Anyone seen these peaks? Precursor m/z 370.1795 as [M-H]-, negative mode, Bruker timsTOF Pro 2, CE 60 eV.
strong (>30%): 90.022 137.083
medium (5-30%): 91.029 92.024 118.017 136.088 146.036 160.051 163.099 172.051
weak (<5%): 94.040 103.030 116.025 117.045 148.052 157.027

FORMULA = C18H22FN7O
SMILES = CN(CC1CC(F)CN1c1ccnc(N(C)C)n1)C(=O)c1c[nH]c(C#N)c1
